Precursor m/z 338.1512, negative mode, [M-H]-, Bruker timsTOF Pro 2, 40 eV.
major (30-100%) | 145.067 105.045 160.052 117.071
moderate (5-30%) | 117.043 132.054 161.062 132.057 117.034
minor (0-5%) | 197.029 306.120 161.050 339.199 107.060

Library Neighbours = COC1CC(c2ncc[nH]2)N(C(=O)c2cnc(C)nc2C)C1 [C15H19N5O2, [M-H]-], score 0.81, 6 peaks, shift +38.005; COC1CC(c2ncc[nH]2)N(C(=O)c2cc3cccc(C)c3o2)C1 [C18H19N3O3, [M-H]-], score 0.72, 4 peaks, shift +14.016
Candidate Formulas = C19H21N3O3 (+0.5 ppm), C17H26NO4P (-4.3 ppm), C14H27FNO5P (-7.7 ppm); 45 CHNOPSFCl formulas within 10 ppm
Formula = C19H21N3O3
Precursor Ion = C19H20N3O3-
Fragments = 161.062 C10H9O2-, 161.050 C9H7NO2-, 160.052 C8H6N3O-, 145.067 C10H9O-, 132.057 C7H6N3-, 117.071 C9H9-, 117.034 C8H5O-, 105.045 C6H5N2-
Groups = amide; methoxy; benzene ring; pyrrolidine; furan; imidazole
Smiles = CCc1c(C(=O)N2CC(OC)CC2c2ncc[nH]2)oc2ccccc12
